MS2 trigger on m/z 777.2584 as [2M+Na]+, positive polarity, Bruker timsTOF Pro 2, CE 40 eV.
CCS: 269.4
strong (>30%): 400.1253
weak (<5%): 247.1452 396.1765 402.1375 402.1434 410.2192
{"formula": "C19H18F3N3O2"}
